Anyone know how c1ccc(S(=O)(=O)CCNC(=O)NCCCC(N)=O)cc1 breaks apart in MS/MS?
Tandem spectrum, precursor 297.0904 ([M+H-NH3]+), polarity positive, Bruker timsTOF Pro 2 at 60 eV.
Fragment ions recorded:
68.049:55 74.015:29 77.039:167 86.060:999 157.055:113 171.091:42 249.987:41
Collision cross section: 162.8
